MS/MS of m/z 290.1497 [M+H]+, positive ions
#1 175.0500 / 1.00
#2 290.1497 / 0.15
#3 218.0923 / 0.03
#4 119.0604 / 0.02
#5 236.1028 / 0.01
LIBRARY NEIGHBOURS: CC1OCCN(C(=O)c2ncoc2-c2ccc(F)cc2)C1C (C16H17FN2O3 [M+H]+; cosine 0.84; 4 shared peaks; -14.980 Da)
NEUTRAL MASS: 289.1426
CANDIDATE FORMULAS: C13H21F2N3S (0.0 ppm), C15H19N3O3 (-0.8 ppm), C8H16FN9O2 (+4.6 ppm), C12H20FN3O4 (-4.7 ppm); 12 CHNOPSFCl formulas within 5 ppm
FORMULA: C15H19N3O3
FRAGMENTS: 175.0500 C9H7N2O2+
SMILES: N1(C(=O)c2ccc(-c3cnn(C)c3)o2)CCOCCC1C
INSTRUMENT: Orbitrap ID-X
COLLISION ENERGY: 20% (normalized)
